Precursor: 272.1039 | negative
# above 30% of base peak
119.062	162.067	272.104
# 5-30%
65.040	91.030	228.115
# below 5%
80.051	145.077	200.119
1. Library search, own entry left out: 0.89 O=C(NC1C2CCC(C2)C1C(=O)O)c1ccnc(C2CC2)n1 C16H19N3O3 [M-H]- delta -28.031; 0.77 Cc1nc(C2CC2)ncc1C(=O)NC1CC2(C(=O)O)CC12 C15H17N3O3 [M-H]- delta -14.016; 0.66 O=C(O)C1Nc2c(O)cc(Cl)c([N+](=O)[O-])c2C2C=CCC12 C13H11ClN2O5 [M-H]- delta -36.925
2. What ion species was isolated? [M-H]-
3. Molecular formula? C14H15N3O3
4. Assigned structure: O=C(NC1CC2(C(=O)O)CC12)c1ccnc(C2CC2)n1
5. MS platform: Bruker timsTOF Pro 2
6. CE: stepped 20/40/60 eV
7. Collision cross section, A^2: 172.8
